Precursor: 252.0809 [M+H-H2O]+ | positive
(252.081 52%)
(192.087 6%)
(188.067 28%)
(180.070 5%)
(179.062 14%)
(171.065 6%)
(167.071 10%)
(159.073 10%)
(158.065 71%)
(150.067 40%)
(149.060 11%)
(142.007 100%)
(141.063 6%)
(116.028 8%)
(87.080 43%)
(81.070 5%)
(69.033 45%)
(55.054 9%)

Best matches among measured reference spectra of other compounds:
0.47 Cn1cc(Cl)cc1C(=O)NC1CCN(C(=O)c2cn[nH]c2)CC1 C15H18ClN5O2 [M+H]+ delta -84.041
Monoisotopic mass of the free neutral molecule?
269.0834
Formula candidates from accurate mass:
C11H13ClFN5 (-0.6 ppm), C8H16FN3O4S (-1.4 ppm), C11H15N3O3S (+2.9 ppm), C9H17F2N3S2 (+3.7 ppm), C8H14ClF2N5O (-4.9 ppm); 14 CHNOPSFCl formulas within 5 ppm
Based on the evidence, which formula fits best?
C11H15N3O3S
Resolved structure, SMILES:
Cc1nnc(NC(=O)C2CCCCC2C(=O)O)s1
Instrument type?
Orbitrap ID-X
Energy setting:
NCE 30%
